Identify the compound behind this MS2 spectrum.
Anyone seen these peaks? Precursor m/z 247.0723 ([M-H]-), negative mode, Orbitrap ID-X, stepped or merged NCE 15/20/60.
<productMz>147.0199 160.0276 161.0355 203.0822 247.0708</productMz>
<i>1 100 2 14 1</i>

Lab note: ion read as [M-H]-, so M = 247.0723 + 1.0073 = 248.0796 Da.
9 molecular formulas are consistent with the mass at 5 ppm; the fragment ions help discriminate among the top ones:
C12H12N2O4 -0.5 ppm, 100%
C9H16ClF3O2 +2.0 ppm, 100%
C8H16F3O3P +2.7 ppm, 99%
Parsimony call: C12H12N2O4 (-0.5 ppm, RDBE 8) beats C9H16ClF3O2, which covers the fragments equally but needs more heteroatom kinds.
Working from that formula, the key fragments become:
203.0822 C11H11N2O2-, loss of carbon dioxide (CO2)
160.0276 C8H4N2O2-, loss of C4H7O2
Each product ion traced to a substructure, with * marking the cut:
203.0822 *C(C(C)C)N1C(=O)c2ccncc2C1=O
160.0276 *C(*)N1C(=O)c2ccncc2C1=O
Conclusion: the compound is CC(C)C(C(=O)O)N1C(=O)c2ccncc2C1=O, formula C12H12N2O4.
